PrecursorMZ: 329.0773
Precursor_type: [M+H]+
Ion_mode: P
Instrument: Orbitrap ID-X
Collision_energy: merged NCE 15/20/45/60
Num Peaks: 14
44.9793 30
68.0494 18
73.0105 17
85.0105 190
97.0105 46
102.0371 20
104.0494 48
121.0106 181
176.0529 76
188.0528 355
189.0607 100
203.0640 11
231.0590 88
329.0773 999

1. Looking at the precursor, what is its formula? C17H17N2OS2+
2. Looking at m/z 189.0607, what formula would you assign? C11H11NS+
3. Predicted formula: C17H16N2OS2
4. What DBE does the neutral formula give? 11
5. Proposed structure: Cc1nc(-c2ccccc2)sc1CNC(=O)Cc1cccs1
